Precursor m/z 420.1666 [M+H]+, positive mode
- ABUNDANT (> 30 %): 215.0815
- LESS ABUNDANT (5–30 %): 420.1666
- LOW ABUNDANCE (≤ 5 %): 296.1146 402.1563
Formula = C22H21N5O4
Precursor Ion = C22H22N5O4+
Fragments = 215.0815 C12H11N2O2+
Rdbe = 15
Smiles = CC(C)c1nc(-c2ccc(C(=O)NCc3noc(COc4ccccc4)n3)cc2)no1
Name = N-{[5-(PHENOXYMETHYL)-1,2,4-OXADIAZOL-3-YL]METHYL}-4-[5-(PROPAN-2-YL)-1,2,4-OXADIAZOL-3-YL]BENZAMIDE
Instrument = Orbitrap ID-X
Collision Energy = 15% (normalized)
